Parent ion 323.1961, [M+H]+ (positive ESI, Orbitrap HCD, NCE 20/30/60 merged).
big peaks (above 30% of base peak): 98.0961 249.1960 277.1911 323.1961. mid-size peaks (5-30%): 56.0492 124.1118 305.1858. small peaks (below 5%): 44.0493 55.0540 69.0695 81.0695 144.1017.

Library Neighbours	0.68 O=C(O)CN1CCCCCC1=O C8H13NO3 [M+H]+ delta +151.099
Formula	C17H26N2O4
Fragments	277.1911 C16H25N2O2+; 249.1960 C15H25N2O+; 124.1118 C8H14N+; 98.0961 C6H12N+; 56.0492 C3H6N+
Groups	carboxylic acid, lactam, piperazine, pyrrolidine
Smiles	CCCC(C(=O)O)N1C(=O)C2CC3CCCCC3N2C(=O)C1C
Name	Perindoprilat Lactam A
